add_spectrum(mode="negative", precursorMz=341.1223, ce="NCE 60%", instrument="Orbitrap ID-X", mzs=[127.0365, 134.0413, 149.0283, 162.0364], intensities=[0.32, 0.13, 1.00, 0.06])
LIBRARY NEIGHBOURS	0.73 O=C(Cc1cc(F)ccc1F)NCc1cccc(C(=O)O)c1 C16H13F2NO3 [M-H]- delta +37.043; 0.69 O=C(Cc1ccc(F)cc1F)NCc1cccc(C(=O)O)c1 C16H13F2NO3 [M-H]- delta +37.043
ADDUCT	[M-H]-
NEUTRAL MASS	342.1292
FORMULA	C18H16F2N4O
SMILES	Cn1cc(-c2cc(CNC(=O)Cc3ccc(F)cc3F)ccn2)cn1
